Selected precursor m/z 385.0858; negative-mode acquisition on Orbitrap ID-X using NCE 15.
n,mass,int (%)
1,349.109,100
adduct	[M+Cl]-
candidate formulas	C14H18N6O3S (+0.8 ppm), C11H16F2N6O5 (+3.9 ppm), C9H18F4N6O2S (+4.5 ppm); 47 CHNOPSFCl formulas within 5 ppm
formula	C14H18N6O3S
groups	methoxy, sulfonamide, pyridine, pyrazole
smiles	COCCn1cc(NS(=O)(=O)c2cnc3c(c2)c(C)nn3C)cn1
